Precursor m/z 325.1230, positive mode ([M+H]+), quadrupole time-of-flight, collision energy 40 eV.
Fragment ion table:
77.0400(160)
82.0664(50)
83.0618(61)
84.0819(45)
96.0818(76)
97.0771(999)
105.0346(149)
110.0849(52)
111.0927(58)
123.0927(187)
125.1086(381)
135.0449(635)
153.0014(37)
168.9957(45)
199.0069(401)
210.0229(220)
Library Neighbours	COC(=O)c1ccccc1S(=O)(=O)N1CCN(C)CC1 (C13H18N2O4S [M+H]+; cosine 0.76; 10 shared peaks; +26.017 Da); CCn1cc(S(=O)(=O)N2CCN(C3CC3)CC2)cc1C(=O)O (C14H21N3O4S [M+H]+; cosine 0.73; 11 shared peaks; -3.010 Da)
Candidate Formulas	C11H19F2N4O3P (-1.7 ppm), C15H20N2O4S (+4.2 ppm), C18H17ClN4 (+4.8 ppm), C15H23ClF2OS (+9.6 ppm); 58 CHNOPSFCl formulas within 10 ppm
Formula	C15H20N2O4S
Fragments	210.0229 C9H8NO3S+; 199.0069 C8H7O4S+; 135.0449 C8H7O2+; 125.1086 C7H13N2+; 123.0927 C7H11N2+; 105.0346 C7H5O+; 97.0771 C5H9N2+; 77.0400 C6H5+
Diagnostic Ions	105.0346 = benzoyl; 77.0400 = phenyl
Smiles	COC(=O)c1ccccc1S(=O)(=O)N1CCN(C2CC2)CC1
